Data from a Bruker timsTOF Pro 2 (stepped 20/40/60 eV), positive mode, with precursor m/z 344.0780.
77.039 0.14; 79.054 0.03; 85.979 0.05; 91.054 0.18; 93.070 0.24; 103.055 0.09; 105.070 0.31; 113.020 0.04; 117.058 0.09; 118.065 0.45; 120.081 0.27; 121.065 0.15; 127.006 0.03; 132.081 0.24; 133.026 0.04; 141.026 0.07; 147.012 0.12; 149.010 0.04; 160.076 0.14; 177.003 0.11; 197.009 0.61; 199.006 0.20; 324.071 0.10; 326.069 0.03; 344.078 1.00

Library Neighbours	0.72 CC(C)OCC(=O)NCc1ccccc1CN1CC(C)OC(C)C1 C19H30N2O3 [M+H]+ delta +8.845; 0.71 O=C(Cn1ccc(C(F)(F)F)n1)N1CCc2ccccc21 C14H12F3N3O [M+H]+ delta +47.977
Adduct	[M+H-H2O]+
Candidate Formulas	C15H15ClF3N3O2 (+2.2 ppm), C16H8FN9O (-6.4 ppm), C11H19F3N3O3PS (-6.6 ppm), C12H24ClNO5S2 (+7.9 ppm), C13H14ClF6N3 (+9.0 ppm); 110 CHNOPSFCl formulas within 10 ppm
Formula	C15H15ClF3N3O2
Rdbe	8
Smiles	Cc1c(Cl)c(C(F)(F)F)nn1CC(=O)NCc1ccccc1CO
Name	2-[4-chloro-5-methyl-3-(trifluoromethyl)-1H-pyrazol-1-yl]-N-{[2-(hydroxymethyl)phenyl]methyl}acetamide
